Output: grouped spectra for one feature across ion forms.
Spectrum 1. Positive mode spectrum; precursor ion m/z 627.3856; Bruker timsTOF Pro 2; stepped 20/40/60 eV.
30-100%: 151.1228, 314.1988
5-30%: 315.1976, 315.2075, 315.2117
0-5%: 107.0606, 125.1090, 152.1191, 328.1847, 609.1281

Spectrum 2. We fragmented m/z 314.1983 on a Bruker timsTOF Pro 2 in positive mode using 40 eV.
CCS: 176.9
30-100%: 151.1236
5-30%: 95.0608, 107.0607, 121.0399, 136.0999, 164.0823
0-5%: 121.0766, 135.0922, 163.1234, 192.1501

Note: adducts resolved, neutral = 313.1892 from 627.3856 as [2M+H]+; 313.1910 from 314.1983 as [M+H]+.
FORMULA	C17H23N5O
FRAGMENTS	from the [M+H]+ precursor, 164.0823 C8H10N3O+; 151.1236 C9H15N2+; 136.0999 C8H12N2+; 121.0399 C6H5N2O+; 107.0607 C6H7N2+
SMILES	CC(C)c1nc2c(n1C)CCN(CC(=O)Nc1cccnc1)C2
NAME	2-[1-methyl-2-(propan-2-yl)-1H,4H,5H,6H,7H-imidazo[4,5-c]pyridin-5-yl]-N-(pyridin-3-yl)acetamide
